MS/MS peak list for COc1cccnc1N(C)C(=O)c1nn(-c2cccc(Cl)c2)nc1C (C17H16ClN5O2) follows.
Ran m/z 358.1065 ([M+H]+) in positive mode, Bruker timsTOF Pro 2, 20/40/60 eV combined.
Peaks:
strong (>30%): 233.0597 220.0284
medium (5-30%): 358.1069 151.0065 123.0003 111.0004
weak (<5%): 218.0363 123.9964
